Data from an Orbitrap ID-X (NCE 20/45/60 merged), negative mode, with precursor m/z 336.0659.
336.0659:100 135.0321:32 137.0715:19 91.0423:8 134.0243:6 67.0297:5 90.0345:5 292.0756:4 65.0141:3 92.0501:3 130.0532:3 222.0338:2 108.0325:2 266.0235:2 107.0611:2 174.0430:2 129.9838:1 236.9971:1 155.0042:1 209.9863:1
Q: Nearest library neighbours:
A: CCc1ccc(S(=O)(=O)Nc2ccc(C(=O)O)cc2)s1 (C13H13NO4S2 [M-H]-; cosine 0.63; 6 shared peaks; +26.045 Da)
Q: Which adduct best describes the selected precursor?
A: [M-H]-
Q: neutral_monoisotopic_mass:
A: 337.0732
Q: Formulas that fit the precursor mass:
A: C14H15N3O5S (-0.2 ppm), C9H22Cl2N3O4P (+2.0 ppm), C22H11NO3 (-2.1 ppm); 47 CHNOPSFCl formulas within 5 ppm
Q: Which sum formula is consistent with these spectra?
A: C14H15N3O5S
Q: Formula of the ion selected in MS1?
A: C14H14N3O5S-
Q: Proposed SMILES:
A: O=C(O)c1ccc(NS(=O)(=O)c2cnn(C3CCOC3)c2)cc1
